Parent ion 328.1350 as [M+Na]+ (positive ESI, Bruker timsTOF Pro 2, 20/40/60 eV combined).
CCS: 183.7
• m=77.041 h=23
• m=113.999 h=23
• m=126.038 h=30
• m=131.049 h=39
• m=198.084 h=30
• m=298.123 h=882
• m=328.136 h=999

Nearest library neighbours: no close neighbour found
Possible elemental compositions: C12H18F3N5O (-1.9 ppm), C17H23NO2S (+2.7 ppm), C14H22ClF2N3 (-4.1 ppm), C12H24ClN5S (+5.5 ppm); 23 CHNOPSFCl formulas within 10 ppm
Which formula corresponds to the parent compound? C17H23NO2S
Ion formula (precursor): C17H23NNaO2S+
Neutral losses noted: CH2O (formaldehyde) to 298.123
What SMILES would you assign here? O=C(CC1OCCc2ccsc21)NCC1CCCC2CC12
Name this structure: N-({bicyclo[4.1.0]heptan-2-yl}methyl)-2-{4H,5H,7H-thieno[2,3-c]pyran-7-yl}acetamide
